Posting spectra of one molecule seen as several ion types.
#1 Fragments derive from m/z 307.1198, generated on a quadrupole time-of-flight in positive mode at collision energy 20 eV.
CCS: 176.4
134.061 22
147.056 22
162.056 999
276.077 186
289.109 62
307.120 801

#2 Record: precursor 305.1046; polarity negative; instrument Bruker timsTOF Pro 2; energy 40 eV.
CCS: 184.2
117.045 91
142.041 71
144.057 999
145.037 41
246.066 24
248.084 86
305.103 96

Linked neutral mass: 306.1125 from 307.1198 as [M+H]+, 306.1119 from 305.1046 as [M-H]-
{"formula": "C17H14N4O2", "fragments": "from the [M+H]+ precursor, 289.109 C17H13N4O+, 276.077 C16H10N3O2+, 162.056 C9H8NO2+", "smiles": "CNC(=O)c1cccc(C(=O)Nc2cnc3ccccc3n2)c1", "name": "N1-methyl-N3-(quinoxalin-2-yl)benzene-1,3-dicarboxamide"}
